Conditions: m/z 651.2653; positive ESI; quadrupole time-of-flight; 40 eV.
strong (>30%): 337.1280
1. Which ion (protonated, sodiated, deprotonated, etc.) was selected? [2M+Na]+
2. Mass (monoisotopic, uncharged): 314.1379
3. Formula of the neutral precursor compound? C16H18N4O3
4. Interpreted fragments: 337.1280 C16H18N4NaO3+
